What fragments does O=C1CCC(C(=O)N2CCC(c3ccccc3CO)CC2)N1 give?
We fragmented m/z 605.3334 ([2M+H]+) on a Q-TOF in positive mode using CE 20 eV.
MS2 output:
strong (>30%): 303.1705 [C17H23N2O3+]
medium (5-30%): 174.1279 [C12H16N+] 285.1591 [C17H21N2O2+]
weak (<5%): 84.0452 [C4H6NO+]
Collision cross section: 241.7
